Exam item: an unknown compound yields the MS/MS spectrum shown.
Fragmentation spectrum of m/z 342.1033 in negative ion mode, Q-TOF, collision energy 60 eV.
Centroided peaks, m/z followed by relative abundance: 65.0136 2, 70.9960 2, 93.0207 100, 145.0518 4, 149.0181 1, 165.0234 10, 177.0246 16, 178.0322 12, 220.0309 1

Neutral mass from [M-H]-: 342.1033 + 1.0073 = 343.1106 Da.
formula_candidates=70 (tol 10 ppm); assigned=C16H17N5O2S; error=+0.8 ppm; rdbe=11
Fragment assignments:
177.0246 C7H5N4S-, loss of C9H11NO2
165.0234 C6H5N4S-, loss of C10H11NO2
Cleaved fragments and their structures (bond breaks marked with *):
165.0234 *c1sc(-c2nnc[nH]2)nc1C
Record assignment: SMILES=COc1ccccc1CCNC(=O)c1sc(-c2nnc[nH]2)nc1C; formula=C16H17N5O2S
